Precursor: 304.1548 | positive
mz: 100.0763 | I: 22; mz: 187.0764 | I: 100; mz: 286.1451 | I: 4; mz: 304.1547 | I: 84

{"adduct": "[M+H]+", "formula": "C17H21NO4", "precursor_ion": "C17H22NO4+", "rdbe": "8", "groups": "amide; alcohol; benzene ring; pyrrolidine; furan", "smiles": "CC(C)c1ccc2occ(C(=O)N3CC(O)CC3CO)c2c1", "instrument": "Bruker timsTOF Pro 2", "collision_energy": "20 eV", "ccs": "174.8"}
